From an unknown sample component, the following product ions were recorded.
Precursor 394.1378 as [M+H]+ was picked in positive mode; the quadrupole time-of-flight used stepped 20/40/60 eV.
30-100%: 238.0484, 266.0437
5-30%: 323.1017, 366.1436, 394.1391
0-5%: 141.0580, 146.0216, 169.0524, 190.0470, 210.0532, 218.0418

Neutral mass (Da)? 393.1300. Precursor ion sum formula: C19H19F3N3O3+. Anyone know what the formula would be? C19H18F3N3O3. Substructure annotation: amide; lactam; benzene ring; pyridine; trifluoromethyl. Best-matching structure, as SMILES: CC1C(=O)NCCCN1C(=O)c1ccc(Oc2ccc(C(F)(F)F)cn2)cc1. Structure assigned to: 3-methyl-4-(4-{[5-(trifluoromethyl)pyridin-2-yl]oxy}benzoyl)-1,4-diazepan-2-one.
